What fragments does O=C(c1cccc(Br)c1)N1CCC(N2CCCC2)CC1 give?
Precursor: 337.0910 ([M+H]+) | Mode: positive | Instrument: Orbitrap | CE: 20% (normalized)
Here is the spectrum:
{84.0806, 83; 153.1384, 166; 182.9441, 98; 266.0174, 159; 337.0903, 1000}
